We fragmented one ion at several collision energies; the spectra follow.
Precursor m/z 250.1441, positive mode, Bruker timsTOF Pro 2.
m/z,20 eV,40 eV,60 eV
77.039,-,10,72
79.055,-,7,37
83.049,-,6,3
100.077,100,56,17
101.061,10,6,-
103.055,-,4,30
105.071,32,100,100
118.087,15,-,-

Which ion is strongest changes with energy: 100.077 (C5H10NO+) at the low end, 105.071 (C8H9+) at the high end.
- Anyone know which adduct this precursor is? [M+H]+
- Write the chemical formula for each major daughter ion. 118.087 C5H12NO2+; 105.071 C8H9+; 103.055 C8H7+; 101.061 C5H9O2+; 100.077 C5H10NO+; 79.055 C6H7+; 77.039 C6H5+
- Empirical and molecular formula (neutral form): C14H19NO3
- Which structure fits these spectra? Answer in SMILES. Cc1cccc(CC(=O)NC(C)CCC(=O)O)c1
- So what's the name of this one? 4-[2-(3-methylphenyl)acetamido]pentanoic acid
